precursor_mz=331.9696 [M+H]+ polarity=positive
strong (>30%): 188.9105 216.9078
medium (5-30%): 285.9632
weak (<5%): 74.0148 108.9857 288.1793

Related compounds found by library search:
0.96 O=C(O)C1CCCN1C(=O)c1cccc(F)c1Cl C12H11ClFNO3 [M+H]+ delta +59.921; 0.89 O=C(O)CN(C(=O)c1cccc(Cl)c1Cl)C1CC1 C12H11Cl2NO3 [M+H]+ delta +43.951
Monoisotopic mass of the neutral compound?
330.9611
Chemical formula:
C12H11BrClNO3
Major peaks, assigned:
216.9078 C7H3BrClO+
Which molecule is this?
(2R)-1-(5-bromo-2-chlorobenzoyl)pyrrolidine-2-carboxylic acid
Canonical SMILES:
O=C(O)C1CCCN1C(=O)c1cc(Br)ccc1Cl
Instrument:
Bruker timsTOF Pro 2
Which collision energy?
stepped 20/40/60 eV
